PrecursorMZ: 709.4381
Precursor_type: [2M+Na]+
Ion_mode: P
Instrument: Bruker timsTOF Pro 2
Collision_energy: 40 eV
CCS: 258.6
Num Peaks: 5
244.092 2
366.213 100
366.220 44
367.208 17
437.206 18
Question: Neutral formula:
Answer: C20H29N3O2
